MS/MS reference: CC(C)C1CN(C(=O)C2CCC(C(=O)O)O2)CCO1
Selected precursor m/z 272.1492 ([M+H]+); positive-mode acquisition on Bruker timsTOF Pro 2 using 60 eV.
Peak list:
69.034(999)(C4H5O+) 70.030(393)(C3H4NO+) 74.061(373)(C3H8NO+) 94.066(235)(C6H8N+) 98.060(206)(C5H8NO+) 97.029(169)(C5H5O2+) 82.066(157)(C5H8N+) 112.077(154)(C6H10NO+) 70.066(146)(C4H8N+) 84.081(131)(C5H10N+) 130.123(127)(C7H16NO+) 88.077(106)(C4H10NO+) 96.081(97)(C6H10N+) 81.034(88)(C5H5O+) 87.081(88)(C5H11O+) 88.040(80)(C3H6NO2+) 123.064(79) 72.045(77)(C3H6NO+) 68.050(75)(C4H6N+) 87.045(74)(C4H7O2+)
